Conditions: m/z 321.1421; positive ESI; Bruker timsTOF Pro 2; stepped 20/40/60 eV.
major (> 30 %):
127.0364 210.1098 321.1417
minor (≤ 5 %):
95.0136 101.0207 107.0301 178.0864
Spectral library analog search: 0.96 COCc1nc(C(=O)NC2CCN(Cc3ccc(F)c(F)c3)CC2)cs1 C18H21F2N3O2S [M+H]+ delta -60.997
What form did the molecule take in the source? [M+H]+
Suggest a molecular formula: C17H18F2N2O2
What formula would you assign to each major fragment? 210.1098 C12H14F2N+; 127.0364 C7H5F2+
Structure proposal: O=C(NC1CCN(Cc2ccc(F)c(F)c2)CC1)c1ccco1
Which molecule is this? N-{1-[(3,4-difluorophenyl)methyl]piperidin-4-yl}furan-2-carboxamide
